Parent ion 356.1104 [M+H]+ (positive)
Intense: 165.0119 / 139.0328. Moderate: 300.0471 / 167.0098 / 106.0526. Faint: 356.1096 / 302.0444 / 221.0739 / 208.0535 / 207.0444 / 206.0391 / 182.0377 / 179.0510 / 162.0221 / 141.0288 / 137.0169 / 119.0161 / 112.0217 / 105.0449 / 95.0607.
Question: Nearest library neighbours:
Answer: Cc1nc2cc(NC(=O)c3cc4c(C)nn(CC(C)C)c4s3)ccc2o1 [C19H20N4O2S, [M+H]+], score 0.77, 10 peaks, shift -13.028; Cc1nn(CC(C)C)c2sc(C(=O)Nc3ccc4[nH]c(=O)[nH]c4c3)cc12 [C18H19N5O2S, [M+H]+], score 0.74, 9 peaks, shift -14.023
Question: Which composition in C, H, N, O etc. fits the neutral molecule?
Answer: C15H21N3O3S2
Question: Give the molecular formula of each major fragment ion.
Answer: 300.0471 C11H14N3O3S2+; 208.0535 C9H10N3OS+; 165.0119 C7H5N2OS+; 139.0328 C6H7N2S+
Question: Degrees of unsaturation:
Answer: 7
Question: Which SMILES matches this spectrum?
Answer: Cc1nn(CC(C)C)c2sc(C(=O)NC3CCS(=O)(=O)C3)cc12
Question: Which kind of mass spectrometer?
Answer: Bruker timsTOF Pro 2
Question: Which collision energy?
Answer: 40 eV
Question: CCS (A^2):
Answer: 190.6
